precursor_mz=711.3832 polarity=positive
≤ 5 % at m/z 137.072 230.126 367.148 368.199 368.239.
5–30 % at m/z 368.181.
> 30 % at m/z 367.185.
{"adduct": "[2M+Na]+", "neutral_mass": "344.1961", "formula": "C17H24N6O2", "fragments": "367.185 C17H24N6NaO2+", "smiles": "C(=O)(c1c(C)nn(C)c1C)N1CCOC(c2ccnc(N(C)C)n2)C1", "instrument": "Bruker timsTOF Pro 2", "collision_energy": "40 eV", "ccs": "262.1"}
